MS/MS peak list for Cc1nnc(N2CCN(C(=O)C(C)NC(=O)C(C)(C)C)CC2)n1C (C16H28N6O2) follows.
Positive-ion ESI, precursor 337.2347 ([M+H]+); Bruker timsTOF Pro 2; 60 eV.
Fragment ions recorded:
182.141,"100"(C8H16N5+) 180.125,"6"(C8H14N5+) 165.114,"6"(C8H13N4+) 152.094,"4"(C6H10N5+) 139.099,"90"(C6H11N4+) 137.083,"3"(C6H9N4+) 125.082,"37"(C5H9N4+) 113.083,"24"(C4H9N4+) 98.072,"5"(C4H8N3+) 96.056,"7"(C4H6N3+) 83.061,"5"(C4H7N2+) 70.066,"7"(C4H8N+)
